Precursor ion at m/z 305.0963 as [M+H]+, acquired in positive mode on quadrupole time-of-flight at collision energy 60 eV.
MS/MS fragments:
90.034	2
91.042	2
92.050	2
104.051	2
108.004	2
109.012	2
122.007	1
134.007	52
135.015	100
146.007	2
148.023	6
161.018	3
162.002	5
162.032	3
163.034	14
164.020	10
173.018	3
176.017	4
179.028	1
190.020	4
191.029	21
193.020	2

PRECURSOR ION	C15H17N2O3S+
FORMULA	C15H16N2O3S
SMILES	O=C(NCC(CC1CC1)C(=O)O)c1cnc2ccsc2c1
